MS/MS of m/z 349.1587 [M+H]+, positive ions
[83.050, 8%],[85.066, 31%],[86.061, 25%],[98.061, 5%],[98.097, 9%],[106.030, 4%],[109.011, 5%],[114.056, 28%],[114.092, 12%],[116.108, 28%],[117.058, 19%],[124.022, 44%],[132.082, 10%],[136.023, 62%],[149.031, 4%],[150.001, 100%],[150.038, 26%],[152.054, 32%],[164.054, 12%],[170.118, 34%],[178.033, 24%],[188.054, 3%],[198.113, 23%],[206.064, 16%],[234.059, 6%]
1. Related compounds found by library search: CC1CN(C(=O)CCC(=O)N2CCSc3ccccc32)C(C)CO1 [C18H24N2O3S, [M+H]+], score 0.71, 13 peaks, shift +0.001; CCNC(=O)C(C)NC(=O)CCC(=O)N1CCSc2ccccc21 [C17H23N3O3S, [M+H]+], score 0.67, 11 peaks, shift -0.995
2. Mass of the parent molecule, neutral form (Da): 348.1508
3. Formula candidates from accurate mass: C15H25FN2O4S (-1.4 ppm), C18H24N2O3S (+1.9 ppm), C15H28ClF3OS (+3.7 ppm), C15H28N2O3S2 (-7.8 ppm); 67 CHNOPSFCl formulas within 10 ppm
4. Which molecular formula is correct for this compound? C18H24N2O3S
5. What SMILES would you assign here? CN(CC1CCCO1)C(=O)CCC(=O)N1CCSc2ccccc21
6. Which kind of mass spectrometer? Bruker timsTOF Pro 2
7. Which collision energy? 60 eV
8. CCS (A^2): 183.1
